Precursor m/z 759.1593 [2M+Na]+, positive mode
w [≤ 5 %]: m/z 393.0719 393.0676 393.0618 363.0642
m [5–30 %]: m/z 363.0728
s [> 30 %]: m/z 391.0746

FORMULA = C17H13FN6OS
RDBE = 14
INSTRUMENT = Bruker timsTOF Pro 2
COLLISION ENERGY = 20/40/60 eV combined
CCS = 253.7
